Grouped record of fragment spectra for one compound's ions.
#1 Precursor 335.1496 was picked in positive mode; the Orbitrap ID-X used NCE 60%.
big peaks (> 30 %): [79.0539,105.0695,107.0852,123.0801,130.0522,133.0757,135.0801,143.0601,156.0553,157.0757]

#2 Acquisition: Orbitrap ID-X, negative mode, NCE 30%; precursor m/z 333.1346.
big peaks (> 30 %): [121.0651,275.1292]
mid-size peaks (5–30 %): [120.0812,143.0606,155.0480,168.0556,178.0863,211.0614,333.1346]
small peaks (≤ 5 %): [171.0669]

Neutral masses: 334.1423 from 335.1496 as [M+H]+; 334.1419 from 333.1346 as [M-H]-.
{"formula": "C19H18N4O2", "fragments": "from the [M+H]+ precursor, 157.0757 C10H9N2+, 156.0553 C9H6N3+, 143.0601 C9H7N2+, 130.0522 C8H6N2+, 105.0695 C8H9+", "smiles": "Cc1cc(C)cc(OCC(=O)NN=Cc2cnc3ccccc3n2)c1", "name": "2-(3,5-dimethylphenoxy)-N'-(2-quinoxalinylmethylene)acetohydrazide"}
